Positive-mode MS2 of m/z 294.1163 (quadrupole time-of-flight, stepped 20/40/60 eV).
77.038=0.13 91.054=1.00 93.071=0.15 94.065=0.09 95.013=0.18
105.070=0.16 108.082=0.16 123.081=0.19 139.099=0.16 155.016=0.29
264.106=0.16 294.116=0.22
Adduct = [M+H-H2O]+
Neutral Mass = 311.1191
Formula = C15H21NO4S
Precursor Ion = C15H20NO3S+
Neutral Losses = CH2O (formaldehyde) to 264.106
Name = N-[(1R,3R)-3-hydroxy-7-oxaspiro[3.5]nonan-1-yl]-3-methylbenzene-1-sulfonamide
Smiles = C1COCCC12C(O)CC2NS(=O)(=O)c1cccc(C)c1
